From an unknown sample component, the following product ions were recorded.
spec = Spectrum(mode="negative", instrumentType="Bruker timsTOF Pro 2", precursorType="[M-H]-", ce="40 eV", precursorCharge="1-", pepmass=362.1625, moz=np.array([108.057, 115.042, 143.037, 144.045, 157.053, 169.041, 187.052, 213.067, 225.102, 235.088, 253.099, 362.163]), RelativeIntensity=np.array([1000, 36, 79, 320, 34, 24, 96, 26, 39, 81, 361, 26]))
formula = C20H21N5O2
smiles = O=C(c1cc2ccccc2[nH]c1=O)N1CCCC1Cn1cc(C2CC2)nn1
